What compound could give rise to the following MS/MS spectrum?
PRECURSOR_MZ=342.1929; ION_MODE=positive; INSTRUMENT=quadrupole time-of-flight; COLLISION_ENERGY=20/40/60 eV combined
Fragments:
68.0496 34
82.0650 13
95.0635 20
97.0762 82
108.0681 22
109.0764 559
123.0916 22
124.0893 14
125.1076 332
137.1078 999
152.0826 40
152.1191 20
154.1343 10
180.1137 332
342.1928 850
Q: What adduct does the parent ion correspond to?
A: [M+H-H2O]+
Q: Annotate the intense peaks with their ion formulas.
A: 180.1137 C9H14N3O+; 137.1078 C8H13N2+; 125.1076 C7H13N2+; 109.0764 C6H9N2+; 97.0762 C5H9N2+
Q: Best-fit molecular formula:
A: C18H25N5O3
Q: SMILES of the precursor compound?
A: CCN1CCOC(CNC(=O)c2cc(C3CC3)on2)C1c1ccnn1C
